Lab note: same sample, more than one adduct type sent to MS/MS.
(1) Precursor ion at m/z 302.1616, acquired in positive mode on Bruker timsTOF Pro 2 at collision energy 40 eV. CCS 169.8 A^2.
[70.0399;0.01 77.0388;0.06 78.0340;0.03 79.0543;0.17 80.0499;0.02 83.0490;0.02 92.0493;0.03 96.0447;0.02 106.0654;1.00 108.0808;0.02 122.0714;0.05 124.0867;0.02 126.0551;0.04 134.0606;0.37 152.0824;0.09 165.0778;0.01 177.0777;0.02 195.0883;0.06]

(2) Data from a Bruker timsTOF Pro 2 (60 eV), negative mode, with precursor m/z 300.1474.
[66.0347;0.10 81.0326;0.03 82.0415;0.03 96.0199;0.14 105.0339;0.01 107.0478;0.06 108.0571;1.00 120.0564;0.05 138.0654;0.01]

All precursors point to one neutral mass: 301.1543 from 302.1616 as [M+H]+, 301.1547 from 300.1474 as [M-H]-.
Based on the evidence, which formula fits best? C15H19N5O2. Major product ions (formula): from the [M-H]- precursor, 120.0564 C6H6N3-, 108.0571 C5H6N3-, 96.0199 C3H2N3O-, 82.0415 C3H4N3-, 66.0347 C4H4N-. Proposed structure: O=C(NCC1CCOC1c1ncn[nH]1)c1cccn1C1CC1.
